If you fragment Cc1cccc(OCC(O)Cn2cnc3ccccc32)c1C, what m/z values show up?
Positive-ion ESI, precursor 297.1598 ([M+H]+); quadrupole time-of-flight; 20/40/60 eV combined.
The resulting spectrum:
77.040 [2]
105.070 [5]
119.062 [14]
131.061 [38]
132.069 [33]
159.093 [12]
161.097 [3]
175.087 [3]
297.162 [100]
CCS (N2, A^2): 170.8
